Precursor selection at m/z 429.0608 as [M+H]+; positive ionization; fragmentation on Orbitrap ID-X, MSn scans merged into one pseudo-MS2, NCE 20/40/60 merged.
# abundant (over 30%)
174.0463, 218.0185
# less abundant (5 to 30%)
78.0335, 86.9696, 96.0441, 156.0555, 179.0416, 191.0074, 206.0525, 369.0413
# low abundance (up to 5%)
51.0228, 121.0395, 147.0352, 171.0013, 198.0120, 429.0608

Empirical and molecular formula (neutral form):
C18H10F6N4S
Give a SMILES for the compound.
FC(F)(F)c1ccc(Nc2nc(-c3c(C(F)(F)F)nc4ccccn34)cs2)cc1
Best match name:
Antitumor Compound 1
